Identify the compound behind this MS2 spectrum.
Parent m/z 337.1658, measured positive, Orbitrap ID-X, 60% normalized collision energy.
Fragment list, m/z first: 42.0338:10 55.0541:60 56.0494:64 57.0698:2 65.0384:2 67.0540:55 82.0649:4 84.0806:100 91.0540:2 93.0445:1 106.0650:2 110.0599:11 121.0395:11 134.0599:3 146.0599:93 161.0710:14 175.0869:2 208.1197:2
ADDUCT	[M+H]+
FORMULA	C19H20N4O2
SMILES	C1CC(Oc2ncccc2C#N)CCN1C(=O)Nc1cccc(C)c1
